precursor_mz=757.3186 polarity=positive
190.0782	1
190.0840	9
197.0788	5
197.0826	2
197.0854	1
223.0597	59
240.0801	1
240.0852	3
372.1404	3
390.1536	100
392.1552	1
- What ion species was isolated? [2M+Na]+
- Neutral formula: C19H21N5O3
- Interpreted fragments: 390.1536 C19H21N5NaO3+, 240.0852 C10H11N5NaO+, 190.0840 C9H13NNaO2+
- Which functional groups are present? phenol; alcohol; urea; benzene ring; pyridine; pyrazole
- Can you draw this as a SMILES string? CC(CO)(NC(=O)Nc1ccn(Cc2ccccn2)n1)c1cccc(O)c1
- Instrument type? Bruker timsTOF Pro 2
- Energy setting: 60 eV
- CCS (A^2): 259.0
